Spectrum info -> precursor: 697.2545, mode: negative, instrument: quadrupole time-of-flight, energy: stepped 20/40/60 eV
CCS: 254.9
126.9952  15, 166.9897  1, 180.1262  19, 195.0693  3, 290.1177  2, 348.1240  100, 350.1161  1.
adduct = [2M-H]-
formula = C16H20ClN5O2
rdbe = 9
smiles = Cc1nc(CN2CCN(C(=O)COc3ccc(Cl)cc3)CC2)n[nH]1
